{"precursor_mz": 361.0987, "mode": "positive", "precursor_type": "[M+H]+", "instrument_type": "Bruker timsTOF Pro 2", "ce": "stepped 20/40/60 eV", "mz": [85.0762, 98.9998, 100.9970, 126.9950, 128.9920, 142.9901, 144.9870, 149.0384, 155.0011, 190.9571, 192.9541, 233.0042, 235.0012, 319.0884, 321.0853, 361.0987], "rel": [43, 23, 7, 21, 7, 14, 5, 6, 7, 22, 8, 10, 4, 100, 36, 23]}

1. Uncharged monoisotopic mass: 360.0911
2. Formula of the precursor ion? C15H22ClN2O4S+
3. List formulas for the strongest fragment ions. 319.0884 C13H20ClN2O3S+, 190.9571 C6H4ClO3S+, 126.9950 C6H4ClO+, 98.9998 C5H4Cl+, 85.0762 C4H9N2+
4. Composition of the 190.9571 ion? C6H4ClO3S+
5. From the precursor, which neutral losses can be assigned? C2H2O (ketene) to 319.0884
6. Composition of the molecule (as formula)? C15H21ClN2O4S
7. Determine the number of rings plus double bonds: 6
8. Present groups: amide, sulfonamide, benzene ring, piperazine, aryl chloride
9. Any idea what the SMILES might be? c1(Cl)ccc(S(=O)(=O)N2CCN(C(C)=O)CC2)cc1OCCC
10. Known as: 1-[4-(4-chloro-3-propoxybenzenesulfonyl)piperazin-1-yl]ethan-1-one
